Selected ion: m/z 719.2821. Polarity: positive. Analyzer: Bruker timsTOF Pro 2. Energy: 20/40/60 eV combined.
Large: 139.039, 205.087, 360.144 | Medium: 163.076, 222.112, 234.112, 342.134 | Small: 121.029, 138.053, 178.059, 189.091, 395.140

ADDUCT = [2M+H]+
FORMULA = C19H21NO6
RDBE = 10
GROUPS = carboxylic acid, amide, benzene ring, furan
SMILES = Cc1oc(CNC(=O)CCc2ccc3c(c2)OCCCO3)cc1C(=O)O
NAME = 5-{[3-(3,4-dihydro-2H-1,5-benzodioxepin-7-yl)propanamido]methyl}-2-methylfuran-3-carboxylic acid
